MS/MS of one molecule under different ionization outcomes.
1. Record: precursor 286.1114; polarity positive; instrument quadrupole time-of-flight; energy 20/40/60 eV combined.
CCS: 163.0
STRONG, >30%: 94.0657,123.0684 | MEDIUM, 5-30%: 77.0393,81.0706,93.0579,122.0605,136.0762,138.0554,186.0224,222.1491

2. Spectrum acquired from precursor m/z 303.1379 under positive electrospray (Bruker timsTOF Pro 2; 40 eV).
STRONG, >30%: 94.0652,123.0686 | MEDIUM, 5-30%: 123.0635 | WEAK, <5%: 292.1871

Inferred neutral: 285.1041 from 286.1114 as [M+H]+; 285.1041 from 303.1379 as [M+NH4]+
formula: C13H19NO4S
fragments: from the [M+NH4]+ precursor, 123.0686 C7H9NO+, 94.0652 C6H8N+
smiles: COc1cccc(NS(=O)(=O)CC2CCCCO2)c1
name: N-(3-methoxyphenyl)-1-(oxan-2-yl)methanesulfonamide
